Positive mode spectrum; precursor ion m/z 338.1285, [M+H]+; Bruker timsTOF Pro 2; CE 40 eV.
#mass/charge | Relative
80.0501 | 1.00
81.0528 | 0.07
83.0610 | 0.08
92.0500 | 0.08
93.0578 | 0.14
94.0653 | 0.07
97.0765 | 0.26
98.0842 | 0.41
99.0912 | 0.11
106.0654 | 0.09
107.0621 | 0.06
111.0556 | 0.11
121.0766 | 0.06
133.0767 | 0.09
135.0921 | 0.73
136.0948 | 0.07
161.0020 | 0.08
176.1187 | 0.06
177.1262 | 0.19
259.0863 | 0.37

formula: C14H19N5O3S
precursor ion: C14H20N5O3S+
fragments: 135.0921 C8H11N2+, 98.0842 C5H10N2+, 80.0501 C5H6N+
smiles: Cc1onc(N)c1S(=O)(=O)N1CCN(Cc2ccncc2)CC1
